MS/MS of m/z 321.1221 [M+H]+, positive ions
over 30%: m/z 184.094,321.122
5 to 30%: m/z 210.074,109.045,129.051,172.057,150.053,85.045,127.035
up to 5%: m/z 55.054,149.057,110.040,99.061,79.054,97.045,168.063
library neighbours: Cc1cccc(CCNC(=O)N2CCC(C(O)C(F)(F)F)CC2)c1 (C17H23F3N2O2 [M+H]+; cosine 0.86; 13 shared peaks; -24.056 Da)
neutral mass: 320.1148
formula: C14H16F4N2O2
fragments: 210.074 C8H11F3NO2+, 184.094 C7H13F3NO+, 172.057 C8H8F2NO+, 129.051 C7H7F2+, 109.045 C7H6F+
smiles: O=C(Nc1cccc(F)c1)N1CCC(C(O)C(F)(F)F)CC1
instrument: Orbitrap ID-X
collision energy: merged NCE 20/30/60
